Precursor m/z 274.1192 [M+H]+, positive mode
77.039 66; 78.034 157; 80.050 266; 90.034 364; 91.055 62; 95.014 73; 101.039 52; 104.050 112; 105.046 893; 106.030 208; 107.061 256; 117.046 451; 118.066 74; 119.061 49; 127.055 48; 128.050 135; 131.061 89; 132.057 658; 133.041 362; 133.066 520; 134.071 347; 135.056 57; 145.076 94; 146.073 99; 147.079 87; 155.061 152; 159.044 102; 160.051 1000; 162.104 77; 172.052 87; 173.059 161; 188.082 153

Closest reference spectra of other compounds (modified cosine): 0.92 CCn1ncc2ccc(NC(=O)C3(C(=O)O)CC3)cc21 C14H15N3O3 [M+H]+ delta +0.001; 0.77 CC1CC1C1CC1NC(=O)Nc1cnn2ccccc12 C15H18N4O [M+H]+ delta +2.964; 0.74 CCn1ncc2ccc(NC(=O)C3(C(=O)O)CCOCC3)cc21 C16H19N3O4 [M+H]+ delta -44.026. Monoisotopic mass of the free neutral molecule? 273.1113. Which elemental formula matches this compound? C14H15N3O3. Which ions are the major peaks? 188.082 C10H10N3O+, 160.051 C8H6N3O+, 146.073 C8H8N3+, 145.076 C9H9N2+, 134.071 C7H8N3+, 132.057 C7H6N3+, 128.050 C9H6N+, 117.046 C7H5N2+. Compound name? 1-[(2-ethyl-2H-indazol-6-yl)carbamoyl]cyclopropane-1-carboxylic acid. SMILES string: CCn1cc2ccc(NC(=O)C3(C(=O)O)CC3)cc2n1. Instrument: Bruker timsTOF Pro 2. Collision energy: 60 eV. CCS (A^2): 165.4.
